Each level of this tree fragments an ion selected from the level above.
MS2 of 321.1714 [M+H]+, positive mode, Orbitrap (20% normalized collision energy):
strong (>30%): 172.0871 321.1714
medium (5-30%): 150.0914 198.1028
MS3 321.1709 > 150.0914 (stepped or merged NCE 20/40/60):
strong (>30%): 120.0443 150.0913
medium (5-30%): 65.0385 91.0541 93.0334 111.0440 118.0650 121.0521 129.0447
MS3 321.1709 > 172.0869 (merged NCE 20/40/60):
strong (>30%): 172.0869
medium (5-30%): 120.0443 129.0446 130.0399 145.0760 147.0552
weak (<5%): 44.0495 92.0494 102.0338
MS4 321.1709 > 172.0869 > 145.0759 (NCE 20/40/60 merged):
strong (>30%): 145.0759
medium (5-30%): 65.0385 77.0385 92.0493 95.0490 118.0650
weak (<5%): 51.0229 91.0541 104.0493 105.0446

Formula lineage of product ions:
C19H21N4O+ -(C10H9N3)-> C9H12NO+
C19H21N4O+ -(C9H11NO)-> C10H10N3+ -(CHN)-> C9H9N2+
Q: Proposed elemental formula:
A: C19H20N4O
Q: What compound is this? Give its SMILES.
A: N1(c2ccccc2OC)CCN(c2cnc3ccccc3n2)CC1
Q: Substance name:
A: 2-[4-(2-methoxyphenyl)piperazin-1-yl]quinoxaline
